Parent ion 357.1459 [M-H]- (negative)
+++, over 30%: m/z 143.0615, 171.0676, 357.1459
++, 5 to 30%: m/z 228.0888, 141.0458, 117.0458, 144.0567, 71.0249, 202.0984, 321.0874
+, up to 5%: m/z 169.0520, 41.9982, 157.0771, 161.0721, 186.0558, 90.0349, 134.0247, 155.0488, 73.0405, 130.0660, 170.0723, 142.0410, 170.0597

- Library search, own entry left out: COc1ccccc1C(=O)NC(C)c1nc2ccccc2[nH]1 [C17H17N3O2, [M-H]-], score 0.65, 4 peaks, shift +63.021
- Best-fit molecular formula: C20H18N6O
- Assign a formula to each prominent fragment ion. 228.0888 C11H10N5O-, 202.0984 C11H12N3O-, 171.0676 C9H7N4-, 141.0458 C9H5N2-, 71.0249 C2H3N2O-
- Which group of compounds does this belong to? Indoles and derivatives / Tryptamines and derivatives
- Key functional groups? amide; primary amine; benzene ring; indole
- Candidate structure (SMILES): NC(Cc1c[nH]c2ccccc12)C(=O)NN=Cc1ccc2nccnc2c1
- State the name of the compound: Rhosin
- MS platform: Orbitrap ID-X, MSn scans merged into one pseudo-MS2
- Energy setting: merged NCE 20/30/40/60
